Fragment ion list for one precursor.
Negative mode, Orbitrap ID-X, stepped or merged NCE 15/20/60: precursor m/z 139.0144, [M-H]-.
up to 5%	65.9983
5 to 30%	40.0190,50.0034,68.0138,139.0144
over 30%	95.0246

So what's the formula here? C5H4N2O3. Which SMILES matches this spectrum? O=C(O)c1n[nH]ccc1=O.
